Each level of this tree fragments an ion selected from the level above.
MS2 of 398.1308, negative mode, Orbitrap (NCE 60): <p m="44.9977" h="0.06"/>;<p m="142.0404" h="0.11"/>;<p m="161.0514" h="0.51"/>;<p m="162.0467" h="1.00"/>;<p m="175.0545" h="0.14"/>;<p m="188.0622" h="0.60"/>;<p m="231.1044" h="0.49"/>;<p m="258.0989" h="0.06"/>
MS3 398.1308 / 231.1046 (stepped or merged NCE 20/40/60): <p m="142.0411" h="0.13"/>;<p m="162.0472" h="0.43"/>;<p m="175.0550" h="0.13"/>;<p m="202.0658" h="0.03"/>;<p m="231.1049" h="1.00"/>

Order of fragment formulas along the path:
C16H21FN5O4S-, minus C4H9NO4S gives C12H12FN4-
{"adduct": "[M+HCOO]-", "formula": "C15H20FN5O2S", "smiles": "CC(C)NS(=O)(=O)N1CCN(c2ncnc3c(F)cccc23)CC1"}
